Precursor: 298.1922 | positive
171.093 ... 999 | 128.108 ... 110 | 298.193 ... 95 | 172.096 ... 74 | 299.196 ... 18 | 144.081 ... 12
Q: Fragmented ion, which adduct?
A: [M+H]+
Q: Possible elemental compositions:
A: C10H25ClFN7 (+1.8 ppm), C18H23N3O (+2.7 ppm), C13H29FNO3P (-6.7 ppm), C11H20FN9 (+7.9 ppm), C15H27N3OS (-8.6 ppm); 14 CHNOPSFCl formulas within 10 ppm
Q: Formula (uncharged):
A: C18H23N3O
Q: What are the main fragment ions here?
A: 171.093 C11H11N2+; 128.108 C7H14NO+
Q: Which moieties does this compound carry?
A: tertiary amine; benzene ring; pyrazole
Q: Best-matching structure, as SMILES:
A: Cc1cccc(-c2[nH]ncc2CN2CC(C3CCOC3)C2)c1
Q: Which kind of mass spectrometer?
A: Bruker timsTOF Pro 2
Q: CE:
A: 20 eV
Q: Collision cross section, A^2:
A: 174.6
